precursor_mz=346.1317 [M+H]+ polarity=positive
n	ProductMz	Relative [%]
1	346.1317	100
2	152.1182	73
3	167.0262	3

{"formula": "C18H20ClN3O2", "fragments": "152.1182 C8H14N3+", "rdbe": "10", "smiles": "O=C(Cc1cc(Cl)cc2c1OCC2)N1CCCC(c2ccn[nH]2)C1", "instrument": "Orbitrap ID-X", "collision_energy": "NCE 20%"}
